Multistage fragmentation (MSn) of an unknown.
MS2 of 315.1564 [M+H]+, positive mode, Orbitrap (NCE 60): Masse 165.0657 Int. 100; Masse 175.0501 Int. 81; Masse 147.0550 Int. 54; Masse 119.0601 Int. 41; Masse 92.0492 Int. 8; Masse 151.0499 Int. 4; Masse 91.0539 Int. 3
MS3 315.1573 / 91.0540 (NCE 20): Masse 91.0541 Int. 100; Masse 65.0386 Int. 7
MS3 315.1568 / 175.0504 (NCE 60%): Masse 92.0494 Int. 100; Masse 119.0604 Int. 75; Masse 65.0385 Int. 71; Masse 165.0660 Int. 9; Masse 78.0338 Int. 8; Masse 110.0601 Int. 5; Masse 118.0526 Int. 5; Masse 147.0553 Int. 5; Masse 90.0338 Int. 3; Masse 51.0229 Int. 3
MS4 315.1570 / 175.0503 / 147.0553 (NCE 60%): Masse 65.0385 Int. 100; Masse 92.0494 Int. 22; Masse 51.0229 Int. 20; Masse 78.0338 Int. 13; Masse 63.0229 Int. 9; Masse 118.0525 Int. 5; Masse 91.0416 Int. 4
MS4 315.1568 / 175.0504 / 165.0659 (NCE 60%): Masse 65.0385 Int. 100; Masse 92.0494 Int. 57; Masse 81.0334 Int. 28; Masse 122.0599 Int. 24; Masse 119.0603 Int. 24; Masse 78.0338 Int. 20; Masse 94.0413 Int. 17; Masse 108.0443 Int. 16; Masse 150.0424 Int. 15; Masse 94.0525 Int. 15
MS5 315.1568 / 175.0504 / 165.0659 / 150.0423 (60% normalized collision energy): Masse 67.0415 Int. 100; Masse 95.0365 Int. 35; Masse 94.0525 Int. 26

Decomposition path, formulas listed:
C15H19N6O2+, minus C6H12N4 gives C9H7N2O2+, minus CO gives C8H7N2O+
formula	C15H18N6O2
smiles	CC(C)c1n[nH]c(CNC(=O)c2ccc3[nH]c(=O)n(C)c3c2)n1
